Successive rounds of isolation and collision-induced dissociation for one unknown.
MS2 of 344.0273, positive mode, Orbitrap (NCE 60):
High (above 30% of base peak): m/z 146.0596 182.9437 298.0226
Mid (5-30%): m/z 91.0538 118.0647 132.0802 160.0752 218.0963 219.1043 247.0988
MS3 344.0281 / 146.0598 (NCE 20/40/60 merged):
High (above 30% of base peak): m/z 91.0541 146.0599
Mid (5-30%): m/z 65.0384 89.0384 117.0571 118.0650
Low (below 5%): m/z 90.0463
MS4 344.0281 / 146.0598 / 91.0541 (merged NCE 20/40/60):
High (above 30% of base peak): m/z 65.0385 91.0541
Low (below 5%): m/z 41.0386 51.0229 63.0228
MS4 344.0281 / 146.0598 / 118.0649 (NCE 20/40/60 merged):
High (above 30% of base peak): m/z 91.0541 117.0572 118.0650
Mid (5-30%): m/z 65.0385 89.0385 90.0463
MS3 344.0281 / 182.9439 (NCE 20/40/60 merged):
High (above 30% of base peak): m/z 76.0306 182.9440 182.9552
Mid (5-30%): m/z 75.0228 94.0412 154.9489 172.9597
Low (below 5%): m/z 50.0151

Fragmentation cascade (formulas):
C17H15BrNO2+, minus C8H7BrO gives C9H8NO+, minus C2HNO gives C7H7+
C17H15BrNO2+, minus C8H7BrO gives C9H8NO+, minus CO gives C8H8N+
C17H15BrNO2+, minus C10H11NO gives C7H4BrO+
adduct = [M+H]+
formula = C17H14BrNO2
smiles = c1ccc2c(c1)N(C)C(=O)C2CC(=O)c1ccc(Br)cc1
